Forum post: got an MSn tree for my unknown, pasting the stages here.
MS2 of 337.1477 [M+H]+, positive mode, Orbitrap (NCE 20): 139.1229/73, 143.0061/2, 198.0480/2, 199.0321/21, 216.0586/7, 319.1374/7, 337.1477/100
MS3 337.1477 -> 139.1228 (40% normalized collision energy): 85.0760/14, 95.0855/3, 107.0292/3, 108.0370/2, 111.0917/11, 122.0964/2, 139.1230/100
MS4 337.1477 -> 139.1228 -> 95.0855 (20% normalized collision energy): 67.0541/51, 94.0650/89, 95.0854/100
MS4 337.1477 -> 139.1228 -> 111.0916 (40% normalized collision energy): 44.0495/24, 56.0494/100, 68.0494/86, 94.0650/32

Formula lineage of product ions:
C18H23ClFN2O+ -(C10H8ClFO)-> C8H15N2+ -(CH4N2)-> C7H11+
C18H23ClFN2O+ -(C10H8ClFO)-> C8H15N2+ -(C2H4)-> C6H11N2+
Which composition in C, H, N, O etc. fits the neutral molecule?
C18H22ClFN2O
Any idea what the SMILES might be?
CC1(C#N)CCC(NC2CCOC2c2ccc(Cl)c(F)c2)CC1
Library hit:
rac-4-{[(2R,3S)-2-(4-chloro-3-fluorophenyl)oxolan-3-yl]amino}-1-methylcyclohexane-1-carbonitrile
